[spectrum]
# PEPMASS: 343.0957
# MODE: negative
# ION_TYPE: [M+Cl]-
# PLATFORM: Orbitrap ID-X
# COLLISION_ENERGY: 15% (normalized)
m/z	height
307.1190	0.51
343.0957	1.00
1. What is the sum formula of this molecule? C17H16N4O2
2. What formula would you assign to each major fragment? 307.1190 C17H15N4O2-
3. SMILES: O=C(NCCCn1cnc2ccccc2c1=O)c1ccncc1
